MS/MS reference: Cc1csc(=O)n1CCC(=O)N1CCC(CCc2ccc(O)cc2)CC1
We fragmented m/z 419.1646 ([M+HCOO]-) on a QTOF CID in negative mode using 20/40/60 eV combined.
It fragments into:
(114.002 | 1.00) <C4H4NOS->
(373.160 | 0.92) <C20H25N2O3S->
(114.007 | 0.17)
